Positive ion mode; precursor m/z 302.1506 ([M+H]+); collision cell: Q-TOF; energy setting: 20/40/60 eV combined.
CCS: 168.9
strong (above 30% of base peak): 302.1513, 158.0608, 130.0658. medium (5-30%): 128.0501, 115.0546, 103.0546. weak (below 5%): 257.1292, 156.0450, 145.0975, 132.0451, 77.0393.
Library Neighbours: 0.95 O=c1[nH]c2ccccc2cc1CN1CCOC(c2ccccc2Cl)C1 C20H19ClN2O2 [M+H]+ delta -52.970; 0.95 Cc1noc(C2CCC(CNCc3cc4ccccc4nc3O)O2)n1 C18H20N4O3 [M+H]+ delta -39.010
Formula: C16H19N3O3
Diagnostic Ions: 77.0393 = phenyl
Smiles: NC(=O)C1(O)CCCN(Cc2cc3ccccc3[nH]c2=O)C1
